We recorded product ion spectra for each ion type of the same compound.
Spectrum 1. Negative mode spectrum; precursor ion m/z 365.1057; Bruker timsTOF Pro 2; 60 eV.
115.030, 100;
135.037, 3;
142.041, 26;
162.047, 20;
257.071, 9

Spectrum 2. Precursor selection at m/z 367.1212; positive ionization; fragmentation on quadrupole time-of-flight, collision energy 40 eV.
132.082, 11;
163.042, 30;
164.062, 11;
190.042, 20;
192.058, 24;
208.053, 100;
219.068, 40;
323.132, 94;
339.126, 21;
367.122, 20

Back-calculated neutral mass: 366.1130 from 365.1057 as [M-H]-; 366.1139 from 367.1212 as [M+H]+.
From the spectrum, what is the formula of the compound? C19H15FN4O3
Major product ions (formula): from the [M-H]- precursor, 162.047 C8H5FN3-; 142.041 C8H4N3-
Which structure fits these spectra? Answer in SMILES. O=C(O)C1Cc2ccccc2CN1C(=O)c1ccc(-n2cncn2)c(F)c1
Structure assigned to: 2-[3-fluoro-4-(1H-1,2,4-triazol-1-yl)benzoyl]-1,2,3,4-tetrahydroisoquinoline-3-carboxylic acid
